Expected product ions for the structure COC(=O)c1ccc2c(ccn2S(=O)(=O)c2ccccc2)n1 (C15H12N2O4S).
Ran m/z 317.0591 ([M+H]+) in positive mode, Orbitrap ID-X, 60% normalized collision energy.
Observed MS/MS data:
strong (>30%) | 275.049; 193.076; 141.001; 125.005; 105.045; 95.049
medium (5-30%) | 192.068; 166.065; 134.048; 97.011; 77.039; 53.039
weak (<5%) | 184.076; 162.042; 116.037
